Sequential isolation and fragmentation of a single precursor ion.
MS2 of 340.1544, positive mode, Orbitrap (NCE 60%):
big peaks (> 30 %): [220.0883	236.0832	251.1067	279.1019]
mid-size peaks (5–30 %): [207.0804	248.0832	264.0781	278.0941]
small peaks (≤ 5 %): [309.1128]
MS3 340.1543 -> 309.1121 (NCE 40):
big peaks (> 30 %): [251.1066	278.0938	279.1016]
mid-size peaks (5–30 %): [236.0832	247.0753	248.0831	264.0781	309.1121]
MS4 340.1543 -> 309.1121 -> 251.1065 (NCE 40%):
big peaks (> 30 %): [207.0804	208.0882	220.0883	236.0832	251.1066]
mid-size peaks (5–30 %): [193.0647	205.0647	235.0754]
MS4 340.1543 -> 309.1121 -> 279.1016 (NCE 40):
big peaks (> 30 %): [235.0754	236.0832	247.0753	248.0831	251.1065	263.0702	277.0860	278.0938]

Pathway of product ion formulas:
C20H22NO4+ -(CH5N)-> C19H17O4+ -(C2H2O2)-> C17H15O2+
C20H22NO4+ -(CH5N)-> C19H17O4+ -(CH2O)-> C18H15O3+
{"adduct": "[M+H]+", "formula": "C20H21NO4", "class": "Alkaloids and derivatives > Aporphines", "name": "L-dicentrine", "smiles": "COc1cc2c(cc1OC)-c1c3c(cc4c1C(C2)N(C)CC4)OCO3", "reported_from": "Stephania pierrei, Stephania abyssinica and others"}
